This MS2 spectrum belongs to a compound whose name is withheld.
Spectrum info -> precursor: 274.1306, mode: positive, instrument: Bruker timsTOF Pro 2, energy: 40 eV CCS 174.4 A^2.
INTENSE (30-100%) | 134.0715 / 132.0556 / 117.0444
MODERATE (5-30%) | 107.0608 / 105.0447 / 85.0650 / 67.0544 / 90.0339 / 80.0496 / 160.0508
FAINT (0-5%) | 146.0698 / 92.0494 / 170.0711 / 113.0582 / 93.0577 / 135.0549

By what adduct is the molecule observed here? [M+H]+
MONOISOTOPIC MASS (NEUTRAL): 273.1226
Give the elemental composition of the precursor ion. C13H16N5O2+
Propose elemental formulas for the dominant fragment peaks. 90.0339 C6H4N+, 85.0650 C5H9O+, 80.0496 C5H6N+, 67.0544 C5H7+
Which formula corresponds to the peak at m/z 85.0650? C5H9O+
The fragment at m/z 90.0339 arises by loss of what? C7H12N4O2
Empirical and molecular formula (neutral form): C13H15N5O2
Rings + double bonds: 9
What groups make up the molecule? amide, benzene ring
2D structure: O=C(Nc1cccc(-n2cnnn2)c1)C1CCOCC1
